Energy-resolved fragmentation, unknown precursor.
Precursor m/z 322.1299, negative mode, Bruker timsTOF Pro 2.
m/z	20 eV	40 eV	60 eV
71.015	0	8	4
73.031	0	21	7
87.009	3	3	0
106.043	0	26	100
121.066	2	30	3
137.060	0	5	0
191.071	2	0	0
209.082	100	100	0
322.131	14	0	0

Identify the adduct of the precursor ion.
[M-H]-
Which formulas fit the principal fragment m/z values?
121.066 C8H9O-; 106.043 C7H6O-; 73.031 C3H5O2-
From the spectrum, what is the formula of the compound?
C16H21NO6
SMILES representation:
COc1cccc(COC(C)C(=O)N2CCOCC2C(=O)O)c1
